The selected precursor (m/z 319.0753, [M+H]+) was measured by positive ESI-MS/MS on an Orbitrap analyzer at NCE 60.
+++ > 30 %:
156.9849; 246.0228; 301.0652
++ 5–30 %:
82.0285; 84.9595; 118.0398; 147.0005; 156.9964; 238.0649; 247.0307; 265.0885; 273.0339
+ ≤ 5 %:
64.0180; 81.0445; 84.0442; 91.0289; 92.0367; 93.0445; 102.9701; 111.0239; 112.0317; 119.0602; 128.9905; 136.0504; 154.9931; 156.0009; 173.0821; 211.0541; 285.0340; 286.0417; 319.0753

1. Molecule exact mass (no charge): 318.0684
2. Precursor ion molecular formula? C15H13ClFN4O+
3. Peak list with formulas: 301.0652 C15H11ClFN4+; 156.9849 C7H3ClFO+; 118.0398 C6H4N3+
4. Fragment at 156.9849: C7H3ClFO+
5. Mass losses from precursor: H2O (water) to 301.0652
6. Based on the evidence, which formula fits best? C15H12ClFN4O
7. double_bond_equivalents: 11
8. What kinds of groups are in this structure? amide, benzene ring, pyridine, aryl fluoride, aryl chloride
9. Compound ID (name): 3-CHLORO-N-{2-ETHYL-[1,2,4]TRIAZOLO[1,5-A]PYRIDIN-8-YL}-4-FLUOROBENZAMIDE
10. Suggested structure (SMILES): n12cccc(NC(=O)c3ccc(F)c(Cl)c3)c1nc(CC)n2
